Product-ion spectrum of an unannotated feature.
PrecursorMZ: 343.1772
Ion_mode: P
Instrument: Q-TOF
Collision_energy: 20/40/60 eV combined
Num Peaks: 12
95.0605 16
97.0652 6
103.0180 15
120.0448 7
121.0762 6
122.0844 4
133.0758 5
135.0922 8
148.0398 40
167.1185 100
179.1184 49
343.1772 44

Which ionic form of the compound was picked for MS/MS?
[M+H]+
Neutral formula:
C18H22N4O3
What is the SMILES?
Cn1nccc1C1OCCCC1CNC(=O)c1ccc(C(N)=O)cc1
